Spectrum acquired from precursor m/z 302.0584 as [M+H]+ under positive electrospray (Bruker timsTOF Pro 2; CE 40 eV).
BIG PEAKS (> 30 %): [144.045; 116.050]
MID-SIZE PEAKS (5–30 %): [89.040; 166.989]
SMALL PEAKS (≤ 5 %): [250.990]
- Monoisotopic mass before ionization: 301.0521
- Which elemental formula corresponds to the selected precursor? C14H12N3O3S+
- Determine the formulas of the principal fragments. 166.989 C6H3N2O2S+, 144.045 C9H6NO+, 116.050 C8H6N+
- Deduce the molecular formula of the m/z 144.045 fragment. C9H6NO+
- Loss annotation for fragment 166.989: C8H9NO
- Proposed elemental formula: C14H11N3O3S
- Sum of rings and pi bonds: 11
- Annotated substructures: carboxylic acid, amide, pyridine, thiazole
- Which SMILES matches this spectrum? s1cc(C(=O)O)nc1CNC(=O)c1cc2ccccn2c1
